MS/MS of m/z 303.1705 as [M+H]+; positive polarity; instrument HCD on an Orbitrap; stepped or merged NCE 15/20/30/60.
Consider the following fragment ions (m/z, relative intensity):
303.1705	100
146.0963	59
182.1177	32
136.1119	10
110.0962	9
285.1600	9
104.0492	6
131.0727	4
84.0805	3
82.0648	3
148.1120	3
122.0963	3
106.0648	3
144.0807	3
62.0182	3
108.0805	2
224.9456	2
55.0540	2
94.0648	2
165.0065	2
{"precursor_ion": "C17H23N2O3+", "formula": "C17H22N2O3", "rdbe": "8", "groups": "carboxylic acid, lactam, tertiary amine, benzene ring, piperidine", "smiles": "C1CC(N2CCCC(C(=O)O)C2)C(=O)N(c2ccccc2)C1"}
